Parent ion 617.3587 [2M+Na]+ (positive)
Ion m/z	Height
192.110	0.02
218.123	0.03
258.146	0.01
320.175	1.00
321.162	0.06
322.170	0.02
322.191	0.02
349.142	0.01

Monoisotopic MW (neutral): 297.1841. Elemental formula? C18H23N3O. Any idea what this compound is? N-(2-benzylcyclopentyl)-N-methyl-2-(1H-pyrazol-5-yl)acetamide. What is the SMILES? CN(C(=O)Cc1ccn[nH]1)C1CCCC1Cc1ccccc1. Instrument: Bruker timsTOF Pro 2. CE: 40 eV. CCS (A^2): 242.0.
